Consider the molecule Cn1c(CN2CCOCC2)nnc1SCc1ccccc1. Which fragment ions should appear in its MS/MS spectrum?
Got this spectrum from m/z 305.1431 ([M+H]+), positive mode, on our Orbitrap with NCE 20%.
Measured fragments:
91.0539 47 C7H7+
100.0754 100 C5H10NO+
218.0745 25 C11H12N3S+
305.1429 69 C15H21N4OS+
